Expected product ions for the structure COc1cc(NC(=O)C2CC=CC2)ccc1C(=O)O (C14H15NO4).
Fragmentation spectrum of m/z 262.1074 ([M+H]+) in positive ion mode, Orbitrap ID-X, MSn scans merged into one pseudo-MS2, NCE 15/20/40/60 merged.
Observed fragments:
65.039:17 67.054:37 79.042:27 92.049:9 107.037:20 150.055:100 244.097:64 262.108:10
